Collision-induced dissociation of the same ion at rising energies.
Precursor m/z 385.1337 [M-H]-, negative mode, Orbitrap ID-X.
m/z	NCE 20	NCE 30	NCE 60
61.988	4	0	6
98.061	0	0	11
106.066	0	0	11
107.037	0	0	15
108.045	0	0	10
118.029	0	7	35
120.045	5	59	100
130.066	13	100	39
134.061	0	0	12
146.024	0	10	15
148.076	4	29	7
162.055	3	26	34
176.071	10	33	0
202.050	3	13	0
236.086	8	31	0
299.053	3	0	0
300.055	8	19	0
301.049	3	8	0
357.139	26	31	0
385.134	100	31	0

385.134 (C19H21N4O3S-) is most intense at low collision energy but is overtaken by 120.045 (C7H6NO-) at high collision energy.
Formula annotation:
C19H22N4O3S
Structure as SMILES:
c12ccccc1OC(C)C(=O)N2CC(=O)NC1CCN(c2nccs2)CC1
